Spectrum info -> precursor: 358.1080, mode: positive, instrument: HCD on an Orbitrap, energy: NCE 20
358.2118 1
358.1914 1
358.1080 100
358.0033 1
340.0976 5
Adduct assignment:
[M+H]+
Provide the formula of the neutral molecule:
C16H21Cl2N3O2
Main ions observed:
340.0976 C16H20Cl2N3O+
Count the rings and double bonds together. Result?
7
Class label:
Organoheterocyclic compounds / Benzimidazoles
Give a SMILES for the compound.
Cn1c(CCCC(=O)O)nc2cc(N(CCCl)CCCl)ccc21
Any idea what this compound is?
Bendamustine
